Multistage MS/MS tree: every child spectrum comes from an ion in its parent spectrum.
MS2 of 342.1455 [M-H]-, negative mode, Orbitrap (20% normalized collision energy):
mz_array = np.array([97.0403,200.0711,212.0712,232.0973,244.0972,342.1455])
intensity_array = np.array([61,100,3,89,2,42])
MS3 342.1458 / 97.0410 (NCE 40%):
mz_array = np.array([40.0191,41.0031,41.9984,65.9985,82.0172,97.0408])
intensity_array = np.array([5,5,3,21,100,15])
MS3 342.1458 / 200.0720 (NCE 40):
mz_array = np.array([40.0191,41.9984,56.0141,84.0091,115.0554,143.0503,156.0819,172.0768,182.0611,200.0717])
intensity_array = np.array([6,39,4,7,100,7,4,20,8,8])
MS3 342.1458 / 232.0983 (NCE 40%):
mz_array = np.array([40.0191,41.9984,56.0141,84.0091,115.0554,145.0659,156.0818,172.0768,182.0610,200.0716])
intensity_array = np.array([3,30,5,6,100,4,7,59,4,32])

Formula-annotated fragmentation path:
C18H20N3O4-, minus C14H15NO3 gives C4H5N2O-
C18H20N3O4-, minus C6H10N2O2 gives C12H10NO2-
C18H20N3O4-, minus C5H6N2O gives C13H14NO3-
Which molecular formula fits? C18H21N3O4
Candidate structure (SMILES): COC(=O)C(Cc1c[nH]n(C)c1=O)NC(=O)C1Cc2ccccc2C1
